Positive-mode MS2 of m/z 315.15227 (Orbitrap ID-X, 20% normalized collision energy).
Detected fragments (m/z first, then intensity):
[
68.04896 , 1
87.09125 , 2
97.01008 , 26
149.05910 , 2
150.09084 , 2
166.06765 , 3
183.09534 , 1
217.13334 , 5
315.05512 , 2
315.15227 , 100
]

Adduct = [M+H]+
Formula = C18H22N2OS
Smiles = Cc1cccc(CC(=O)NC2CCN(Cc3ccsc3)C2)c1
